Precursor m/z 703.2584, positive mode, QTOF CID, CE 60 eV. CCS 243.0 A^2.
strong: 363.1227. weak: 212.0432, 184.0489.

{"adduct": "[2M+Na]+", "neutral_mass": "340.1336", "formula": "C18H17FN4O2", "precursor_ion": "C36H34F2N8NaO4+", "fragments": "363.1227 C18H17FN4NaO2+; 212.0432 C9H7N3NaO2+", "name": "6-[2-(7-fluoro-1,2,3,4-tetrahydroquinolin-1-yl)-2-oxoethyl]-5-methyl-4H,7H-pyrazolo[1,5-a]pyrimidin-7-one", "smiles": "Cc1[nH]c2ccnn2c(=O)c1CC(=O)N1CCCc2ccc(F)cc21"}
